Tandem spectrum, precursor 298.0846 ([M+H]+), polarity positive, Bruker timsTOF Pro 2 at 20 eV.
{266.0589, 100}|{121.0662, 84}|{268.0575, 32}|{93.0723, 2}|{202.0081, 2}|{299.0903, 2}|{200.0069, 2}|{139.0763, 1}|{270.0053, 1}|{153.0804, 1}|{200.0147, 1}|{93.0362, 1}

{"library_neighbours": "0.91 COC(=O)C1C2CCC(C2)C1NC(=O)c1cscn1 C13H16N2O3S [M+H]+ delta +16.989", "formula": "C14H16ClNO4", "neutral_losses": "CH4O (methanol) to 266.0589", "smiles": "COC(=O)C1C2CCC(C2)C1NC(=O)c1ccc(Cl)o1"}
